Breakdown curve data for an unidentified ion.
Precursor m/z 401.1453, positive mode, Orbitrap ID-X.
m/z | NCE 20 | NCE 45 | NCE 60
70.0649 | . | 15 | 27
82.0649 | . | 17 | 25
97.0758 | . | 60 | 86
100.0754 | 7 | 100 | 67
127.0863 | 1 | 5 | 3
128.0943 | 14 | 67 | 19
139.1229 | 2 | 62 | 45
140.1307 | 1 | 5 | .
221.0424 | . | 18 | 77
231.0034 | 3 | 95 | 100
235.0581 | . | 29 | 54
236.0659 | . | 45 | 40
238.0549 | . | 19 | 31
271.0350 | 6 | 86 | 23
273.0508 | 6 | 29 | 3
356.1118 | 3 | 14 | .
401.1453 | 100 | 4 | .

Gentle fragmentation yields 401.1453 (C22H26ClN2OS+) as the main ion, while stronger fragmentation makes 231.0034 (C13H8ClS+) the main ion.
1. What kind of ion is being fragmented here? [M+H]+
2. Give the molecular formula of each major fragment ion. 356.1118 C20H21ClN2S+, 273.0508 C16H14ClS+, 271.0350 C16H12ClS+, 238.0549 C16H11Cl+, 236.0659 C16H12S+, 235.0581 C16H11S+, 231.0034 C13H8ClS+, 221.0424 C15H9S+
3. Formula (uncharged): C22H25ClN2OS
4. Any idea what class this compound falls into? 1-benzothiopyrans
5. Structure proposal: OCCN1CCN(CCC=C2c3ccccc3Sc3ccc(Cl)cc32)CC1
6. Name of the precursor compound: Zuclopenthixol
